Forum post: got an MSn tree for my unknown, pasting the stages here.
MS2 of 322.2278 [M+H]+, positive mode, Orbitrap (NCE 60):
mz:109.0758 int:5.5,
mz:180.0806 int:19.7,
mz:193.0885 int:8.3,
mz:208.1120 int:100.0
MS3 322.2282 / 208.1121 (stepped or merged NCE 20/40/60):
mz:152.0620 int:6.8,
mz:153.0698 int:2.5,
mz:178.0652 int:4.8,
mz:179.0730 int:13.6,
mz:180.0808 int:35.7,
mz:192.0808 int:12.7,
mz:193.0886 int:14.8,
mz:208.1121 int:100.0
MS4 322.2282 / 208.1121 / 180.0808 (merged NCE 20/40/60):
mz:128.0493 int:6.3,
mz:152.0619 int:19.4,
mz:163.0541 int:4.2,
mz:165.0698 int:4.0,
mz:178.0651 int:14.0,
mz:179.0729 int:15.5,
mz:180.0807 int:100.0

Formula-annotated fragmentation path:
C21H28N3+, minus C6H14N2 gives C15H14N+, minus C2H4 gives C13H10N+
1. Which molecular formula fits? C21H27N3
2. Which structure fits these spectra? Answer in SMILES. CCn1c2ccccc2c2cc(CNCC3CCNCC3)ccc21
